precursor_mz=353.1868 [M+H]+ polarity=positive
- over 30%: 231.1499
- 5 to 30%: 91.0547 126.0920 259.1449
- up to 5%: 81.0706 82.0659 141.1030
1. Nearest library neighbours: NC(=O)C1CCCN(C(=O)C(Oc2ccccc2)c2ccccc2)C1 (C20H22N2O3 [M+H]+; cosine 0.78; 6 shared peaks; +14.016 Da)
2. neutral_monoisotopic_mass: 352.1787
3. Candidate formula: C21H24N2O3
4. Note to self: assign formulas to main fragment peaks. 259.1449 C15H19N2O2+, 231.1499 C14H19N2O+, 126.0920 C7H12NO+, 91.0547 C7H7+, 82.0659 C5H8N+
5. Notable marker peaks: 91.0547 = benzyl/tropylium
6. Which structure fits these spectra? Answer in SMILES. NC(=O)CC1CCN(C(=O)C(Oc2ccccc2)c2ccccc2)CC1
7. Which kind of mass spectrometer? Bruker timsTOF Pro 2
8. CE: 20/40/60 eV combined
9. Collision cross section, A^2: 260.4
